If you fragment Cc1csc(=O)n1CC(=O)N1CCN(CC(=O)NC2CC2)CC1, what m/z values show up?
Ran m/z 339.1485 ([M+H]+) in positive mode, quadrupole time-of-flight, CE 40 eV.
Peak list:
#  mz  Rel. Int. [%]  Ion
1  73.0108  6
2  99.0919  27  C5H11N2+
3  100.0218  41  C4H6NS+
4  102.0175  2
5  128.0169  100  C5H6NOS+
6  130.0127  5
7  156.0118  39  C6H6NO2S+
8  158.0105  3
9  184.1453  4  C9H18N3O+
10  254.0966  13  C11H16N3O2S+
CCS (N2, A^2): 178.5
